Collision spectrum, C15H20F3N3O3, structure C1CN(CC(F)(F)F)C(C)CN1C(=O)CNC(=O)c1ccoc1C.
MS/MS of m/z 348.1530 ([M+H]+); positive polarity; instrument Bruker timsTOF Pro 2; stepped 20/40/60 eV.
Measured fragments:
strong (>30%): 109.0290 [C6H5O2+] 183.1109 [C7H14F3N2+]
medium (5-30%): 166.0502 [C8H8NO3+] 126.0528 [C4H7F3N+] 138.0553 [C7H8NO2+]
weak (<5%): 106.0468 [C4H6F2N+]
